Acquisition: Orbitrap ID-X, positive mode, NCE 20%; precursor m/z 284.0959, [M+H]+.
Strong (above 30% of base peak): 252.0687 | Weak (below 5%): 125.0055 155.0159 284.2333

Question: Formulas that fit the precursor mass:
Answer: C13H17NO4S (+2.8 ppm), C9H16F2N3O3P (-3.9 ppm), C10H16ClF2N3O2 (-4.5 ppm); 13 CHNOPSFCl formulas within 5 ppm
Question: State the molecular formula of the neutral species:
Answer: C13H17NO4S
Question: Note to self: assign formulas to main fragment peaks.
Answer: 252.0687 C12H14NO3S+; 155.0159 C7H7O2S+; 125.0055 C6H5OS+
Question: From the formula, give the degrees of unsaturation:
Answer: 6
Question: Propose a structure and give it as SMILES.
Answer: COCc1ccsc1C(=O)N1CCCC(C(=O)O)C1
